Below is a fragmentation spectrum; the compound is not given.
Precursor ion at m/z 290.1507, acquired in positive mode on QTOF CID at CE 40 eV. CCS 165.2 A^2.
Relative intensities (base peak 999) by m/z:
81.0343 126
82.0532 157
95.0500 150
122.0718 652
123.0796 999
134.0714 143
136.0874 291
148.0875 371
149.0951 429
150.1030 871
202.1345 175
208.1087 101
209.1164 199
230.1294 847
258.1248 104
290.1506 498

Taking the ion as [M+H]+, the neutral mass is 290.1507 - 1.0073 = 289.1434 Da.
Formula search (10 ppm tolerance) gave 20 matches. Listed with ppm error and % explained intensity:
C15H19N3O3 +2.7 ppm, 100%
C13H16FN7 -5.9 ppm, 88%
C9H20N7O2P +6.3 ppm, 100%
C8H16FN9O2 +8.0 ppm, 98%
C10H17F2N7O -9.8 ppm, 96%
Candidate C15H19N3O3 preferred (+2.7 ppm, RDBE 8); candidates such as C9H20N7O2P achieve the same coverage only with more heteroatom kinds.
Product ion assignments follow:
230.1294 C13H16N3O+, loss of C2H4O2
202.1345 C12H16N3+, loss of C3H4O3
150.1030 C8H12N3+, loss of C7H8O3
148.0875 C8H10N3+, loss of C7H10O3
136.0874 C7H10N3+, loss of C8H10O3
134.0714 C7H8N3+, loss of C8H12O3
122.0718 C6H8N3+, loss of C9H12O3
95.0500 C6H7O+, loss of C9H13N3O2
81.0343 C5H5O+, loss of C10H15N3O2
What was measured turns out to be COC(=O)C1CCc2nnc(CCc3ccco3)n2CC1, i.e. C15H19N3O3.
Stereochemistry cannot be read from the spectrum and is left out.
